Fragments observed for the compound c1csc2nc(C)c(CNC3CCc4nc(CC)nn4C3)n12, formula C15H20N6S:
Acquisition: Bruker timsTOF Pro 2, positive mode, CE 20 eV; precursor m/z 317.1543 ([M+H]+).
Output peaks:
mz,intensity,formula
317.155,580,C15H21N6S+
179.130,832,C9H15N4+
151.033,527,C7H7N2S+
139.033,999,C6H7N2S+
CCS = 167.7
